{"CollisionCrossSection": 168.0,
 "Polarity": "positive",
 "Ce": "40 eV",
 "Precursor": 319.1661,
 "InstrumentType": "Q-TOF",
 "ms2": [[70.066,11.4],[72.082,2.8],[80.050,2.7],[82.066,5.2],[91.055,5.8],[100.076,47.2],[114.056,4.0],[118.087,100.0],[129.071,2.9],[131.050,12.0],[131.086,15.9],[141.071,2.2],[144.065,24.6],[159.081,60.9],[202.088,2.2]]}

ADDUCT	[M+H]+
NEUTRAL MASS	318.1580
PRECURSOR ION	C17H23N2O4+
FORMULA	C17H22N2O4
RDBE	8
NAME	(3R)-3-(hydroxymethyl)-N-[2-(2-methyl-1-benzofuran-3-yl)ethyl]morpholine-4-carboxamide
SMILES	Cc1oc2ccccc2c1CCNC(=O)N1CCOCC1CO
